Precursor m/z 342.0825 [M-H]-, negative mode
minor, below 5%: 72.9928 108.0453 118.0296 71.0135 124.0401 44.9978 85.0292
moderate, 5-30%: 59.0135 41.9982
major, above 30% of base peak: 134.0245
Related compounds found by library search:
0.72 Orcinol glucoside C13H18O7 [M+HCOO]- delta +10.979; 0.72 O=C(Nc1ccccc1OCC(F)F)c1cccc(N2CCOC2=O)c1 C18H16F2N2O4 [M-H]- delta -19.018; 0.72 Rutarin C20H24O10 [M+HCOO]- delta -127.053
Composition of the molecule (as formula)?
C14H17NO9
Characteristic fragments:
59.0135 = acetate or sugar cross-ring ion; 41.9982 = cyanate
Identify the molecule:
DIBOA beta-D-glucoside
Structure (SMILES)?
c12ccccc1OC(OC1OC(CO)C(O)C(O)C1O)C(=O)N2O
Instrument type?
Orbitrap ID-X
Which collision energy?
NCE 60
